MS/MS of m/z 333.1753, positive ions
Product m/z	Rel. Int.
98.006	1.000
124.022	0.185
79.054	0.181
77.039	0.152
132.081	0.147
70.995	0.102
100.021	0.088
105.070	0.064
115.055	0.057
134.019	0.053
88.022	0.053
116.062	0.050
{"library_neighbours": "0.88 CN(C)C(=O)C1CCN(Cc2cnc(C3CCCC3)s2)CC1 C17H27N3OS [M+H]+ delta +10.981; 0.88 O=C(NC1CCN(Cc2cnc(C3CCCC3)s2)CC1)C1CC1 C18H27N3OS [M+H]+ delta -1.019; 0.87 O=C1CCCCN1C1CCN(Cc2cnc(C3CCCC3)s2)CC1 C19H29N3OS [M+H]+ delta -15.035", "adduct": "[M+H]+", "formula": "C17H24N4OS", "precursor_ion": "C17H25N4OS+", "fragments": "134.019 C8H6S+; 124.022 C6H6NS+; 100.021 C4H6NS+; 98.006 C4H4NS+", "groups": "secondary amine; imidazole; thiazole", "smiles": "C1CC(NCc2cnc(C3CCCC3)s2)C(c2nccn2C)O1", "name": "(2S,3S)-N-[(2-cyclopentyl-1,3-thiazol-5-yl)methyl]-2-(1-methyl-1H-imidazol-2-yl)oxolan-3-amine", "instrument": "Bruker timsTOF Pro 2", "collision_energy": "60 eV", "ccs": "179.2"}
